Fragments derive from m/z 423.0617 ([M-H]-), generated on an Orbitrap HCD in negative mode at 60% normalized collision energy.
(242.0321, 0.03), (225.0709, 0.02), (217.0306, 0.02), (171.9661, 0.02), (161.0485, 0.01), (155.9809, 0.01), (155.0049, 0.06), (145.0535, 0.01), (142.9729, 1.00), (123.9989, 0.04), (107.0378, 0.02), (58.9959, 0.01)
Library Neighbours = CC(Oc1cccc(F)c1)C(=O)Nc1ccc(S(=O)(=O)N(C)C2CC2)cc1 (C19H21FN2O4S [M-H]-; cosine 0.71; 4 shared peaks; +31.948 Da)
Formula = C19H21ClN2O3S2
Precursor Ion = C19H20ClN2O3S2-
Smiles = C1CCN(S(=O)(=O)c2ccc(NC(=O)C(C)Sc3ccc(Cl)cc3)cc2)C1
